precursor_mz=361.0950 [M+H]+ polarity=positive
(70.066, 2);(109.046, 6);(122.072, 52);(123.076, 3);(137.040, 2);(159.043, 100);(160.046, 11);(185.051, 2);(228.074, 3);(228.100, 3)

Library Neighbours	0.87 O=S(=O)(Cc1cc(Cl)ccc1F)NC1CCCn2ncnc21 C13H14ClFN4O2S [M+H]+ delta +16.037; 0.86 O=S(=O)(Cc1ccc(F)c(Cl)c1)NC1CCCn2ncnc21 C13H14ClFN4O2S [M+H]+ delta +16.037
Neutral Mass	360.0868
Candidate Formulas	C16H13FN4O5 (+2.0 ppm), C14H15F3N4O2S (+2.6 ppm), C11H17Cl2F3N6 (+9.3 ppm), C13H21N4O2PS2 (+9.4 ppm); 126 CHNOPSFCl formulas within 10 ppm
Formula	C14H15F3N4O2S
Fragments	159.043 C8H6F3+
Smiles	O=S(=O)(Cc1ccccc1C(F)(F)F)NC1CCCn2ncnc21
Instrument	Bruker timsTOF Pro 2
Collision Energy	40 eV
Ccs	170.8
